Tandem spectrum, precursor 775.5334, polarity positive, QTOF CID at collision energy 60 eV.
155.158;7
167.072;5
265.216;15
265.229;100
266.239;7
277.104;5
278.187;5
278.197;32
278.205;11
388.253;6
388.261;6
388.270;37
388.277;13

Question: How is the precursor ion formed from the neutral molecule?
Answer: [2M+H]+
Question: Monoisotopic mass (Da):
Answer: 387.2634
Question: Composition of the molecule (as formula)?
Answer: C21H33N5O2
Question: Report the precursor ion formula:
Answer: C42H67N10O4+
Question: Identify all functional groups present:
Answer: amide; piperidine; pyrrolidine
Question: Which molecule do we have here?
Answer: 1-[3-(1-cyclohexanecarbonylpyrrolidin-3-yl)piperidin-1-yl]-2-(3-methyl-1H-1,2,4-triazol-5-yl)ethan-1-one
Question: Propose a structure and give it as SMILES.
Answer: Cc1n[nH]c(CC(=O)N2CCCC(C3CCN(C(=O)C4CCCCC4)C3)C2)n1
